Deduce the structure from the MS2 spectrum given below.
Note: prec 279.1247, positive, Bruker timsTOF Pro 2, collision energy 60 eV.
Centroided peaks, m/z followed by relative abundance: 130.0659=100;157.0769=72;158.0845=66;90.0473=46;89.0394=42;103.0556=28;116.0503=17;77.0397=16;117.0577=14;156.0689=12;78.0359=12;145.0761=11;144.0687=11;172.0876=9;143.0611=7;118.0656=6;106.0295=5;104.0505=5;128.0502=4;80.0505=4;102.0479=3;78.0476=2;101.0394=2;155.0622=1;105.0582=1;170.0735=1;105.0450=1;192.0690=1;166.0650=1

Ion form [M+H]+; neutral M computed as 279.1247 - 1.0073 = 278.1174.
Elemental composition C16H14N4O (+2.4 ppm, RDBE 12), picked from 22 formulas within 10 ppm.
Fragments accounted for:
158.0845 C10H10N2+, loss of C6H5N2O
157.0769 C10H9N2+, loss of C6H6N2O
117.0577 C8H7N+, loss of C8H8N3O
116.0503 C8H6N+, loss of C8H9N3O
90.0473 C7H6+, loss of C9H9N4O
89.0394 C7H5+, loss of C9H10N4O
77.0397 C6H5+, loss of C10H10N4O; phenyl
Cleavage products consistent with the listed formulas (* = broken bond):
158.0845 *Cc1ccc(-n2ccnc2)cc1
157.0769 *Cc1ccc(-n2ccnc2)cc1
90.0473 *Cc1ccc(*)cc1
89.0394 *Cc1ccc(*)cc1
Name: N-{[4-(1H-imidazol-1-yl)phenyl]methyl}pyridine-3-carboxamide; Formula: C16H14N4O; SMILES: c1cc(CNC(=O)c2cccnc2)ccc1-n1ccnc1
